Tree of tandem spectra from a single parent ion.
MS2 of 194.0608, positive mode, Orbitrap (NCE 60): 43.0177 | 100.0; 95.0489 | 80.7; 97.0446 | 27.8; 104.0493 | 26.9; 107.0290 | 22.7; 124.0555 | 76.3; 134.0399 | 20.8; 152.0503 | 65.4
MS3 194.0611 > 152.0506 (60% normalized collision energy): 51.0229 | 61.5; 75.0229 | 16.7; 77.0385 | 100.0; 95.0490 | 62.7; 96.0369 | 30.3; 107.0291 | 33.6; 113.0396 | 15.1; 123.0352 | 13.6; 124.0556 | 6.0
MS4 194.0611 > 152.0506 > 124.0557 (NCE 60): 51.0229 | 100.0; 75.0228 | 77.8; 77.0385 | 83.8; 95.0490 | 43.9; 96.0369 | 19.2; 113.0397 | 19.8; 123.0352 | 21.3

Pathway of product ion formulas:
C10H9FNO2+ -(C2H2O)-> C8H7FNO+ -(CO)-> C7H7FN+
ADDUCT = [M+H-H2O]+
FORMULA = C10H10FNO3
NAME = 3-fluoro-2-(N-methylacetamido)benzoic acid
SMILES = CC(=O)N(C)c1c(F)cccc1C(=O)O
